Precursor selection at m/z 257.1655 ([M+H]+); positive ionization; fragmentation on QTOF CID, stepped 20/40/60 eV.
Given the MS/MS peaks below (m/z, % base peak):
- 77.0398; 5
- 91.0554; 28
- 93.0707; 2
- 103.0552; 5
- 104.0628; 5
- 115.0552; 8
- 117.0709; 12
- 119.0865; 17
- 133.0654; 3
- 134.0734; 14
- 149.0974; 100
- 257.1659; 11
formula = C16H20N2O
name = [2-(2-methoxy-5-methylphenyl)ethyl][(pyridin-4-yl)methyl]amine
smiles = COc1ccc(C)cc1CCNCc1ccncc1
